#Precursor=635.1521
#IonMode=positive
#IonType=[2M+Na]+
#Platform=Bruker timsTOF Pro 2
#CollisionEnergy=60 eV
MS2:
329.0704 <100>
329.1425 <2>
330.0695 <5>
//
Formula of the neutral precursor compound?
C15H12F2N2O3
